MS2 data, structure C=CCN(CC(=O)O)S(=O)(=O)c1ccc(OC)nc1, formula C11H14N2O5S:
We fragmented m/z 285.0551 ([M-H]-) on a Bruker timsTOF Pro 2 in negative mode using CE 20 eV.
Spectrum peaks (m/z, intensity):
```
108.0460: 19 = C6H6NO-
172.0074: 100 = C6H6NO3S-
227.0502: 15 = C9H11N2O3S-
285.0538: 2 = C11H13N2O5S-
```
